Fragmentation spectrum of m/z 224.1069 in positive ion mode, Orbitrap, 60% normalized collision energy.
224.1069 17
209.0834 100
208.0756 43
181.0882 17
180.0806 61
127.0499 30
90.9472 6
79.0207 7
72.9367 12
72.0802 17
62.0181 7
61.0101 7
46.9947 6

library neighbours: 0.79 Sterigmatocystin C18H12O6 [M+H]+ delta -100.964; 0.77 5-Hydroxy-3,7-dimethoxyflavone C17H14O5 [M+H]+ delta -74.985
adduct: [M+H-H2O]+
neutral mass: 241.1103
formula: C15H15NO2
class: Benzene and substituted derivatives / Benzoic acids and derivatives
name: mefenamic acid
smiles: Cc1cccc(Nc2ccccc2C(=O)O)c1C
